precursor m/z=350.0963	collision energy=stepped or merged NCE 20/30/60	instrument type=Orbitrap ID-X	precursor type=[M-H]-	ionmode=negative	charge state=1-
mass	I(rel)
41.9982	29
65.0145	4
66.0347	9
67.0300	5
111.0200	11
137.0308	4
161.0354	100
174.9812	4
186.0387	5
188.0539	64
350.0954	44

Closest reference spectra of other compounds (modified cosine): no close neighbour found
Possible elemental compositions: C19H17N3O2S (-1.6 ppm), C17H11F2N7 (-2.3 ppm), C14H20F2NO5P (-3.2 ppm), C10H16F2N7O3P (+4.4 ppm); 44 CHNOPSFCl formulas within 5 ppm
Predicted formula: C19H17N3O2S
Any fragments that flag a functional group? 41.9982 = cyanate
Elucidated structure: NC(=O)c1cccc(NC(=O)c2c(-n3cccc3)sc3c2CCC3)c1
